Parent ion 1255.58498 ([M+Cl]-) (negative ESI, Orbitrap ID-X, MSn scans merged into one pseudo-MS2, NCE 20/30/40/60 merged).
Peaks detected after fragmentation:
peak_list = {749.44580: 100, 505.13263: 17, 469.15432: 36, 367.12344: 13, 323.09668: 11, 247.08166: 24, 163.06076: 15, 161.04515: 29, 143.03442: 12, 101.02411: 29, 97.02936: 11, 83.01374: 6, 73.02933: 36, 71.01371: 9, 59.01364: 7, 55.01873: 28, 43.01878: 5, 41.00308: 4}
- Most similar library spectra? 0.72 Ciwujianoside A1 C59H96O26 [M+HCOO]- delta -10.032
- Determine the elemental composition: C59H96O26
- Deduce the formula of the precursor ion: C59H96ClO26-
- Which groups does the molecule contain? ester; alcohol; glycoside; steroid-type tetracycle
- Best-matching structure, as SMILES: C=C(C)C1CCC2(C(=O)OC3OC(COC4OC(CO)C(OC5OC(C)C(O)C(O)C5O)C(O)C4O)C(O)C(O)C3O)CCC3(C)C(CCC4C5(C)CCC(OC6OCC(O)C(O)C6OC6OC(C)C(O)C(O)C6O)C(C)(CO)C5CCC43C)C12
- Name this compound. Anemoside B4
- Producing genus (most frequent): Pulsatilla
